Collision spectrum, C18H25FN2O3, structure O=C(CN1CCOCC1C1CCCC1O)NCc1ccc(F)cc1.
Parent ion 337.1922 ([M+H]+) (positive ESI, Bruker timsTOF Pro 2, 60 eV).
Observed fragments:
s (30-100%): [109.045 / 98.061]
m (5-30%): [100.076 / 83.029 / 166.124]
w (0-5%): [91.055 / 77.039 / 124.076]
